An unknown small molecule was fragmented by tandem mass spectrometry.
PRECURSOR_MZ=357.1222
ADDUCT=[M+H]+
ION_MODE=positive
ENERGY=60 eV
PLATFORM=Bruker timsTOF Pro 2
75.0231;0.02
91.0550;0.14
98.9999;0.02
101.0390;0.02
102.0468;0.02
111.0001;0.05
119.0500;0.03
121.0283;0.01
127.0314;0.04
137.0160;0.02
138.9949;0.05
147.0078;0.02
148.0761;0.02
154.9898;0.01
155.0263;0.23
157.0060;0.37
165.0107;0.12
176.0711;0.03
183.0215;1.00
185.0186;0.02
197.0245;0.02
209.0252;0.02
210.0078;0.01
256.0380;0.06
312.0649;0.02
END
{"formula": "C16H21ClN2O5", "groups": "carboxylic acid; amide; tertiary amine; benzene ring; aryl chloride", "smiles": "CN(C)CCN(CC(=O)O)C(=O)Cc1cc(Cl)c2c(c1)OCCO2"}
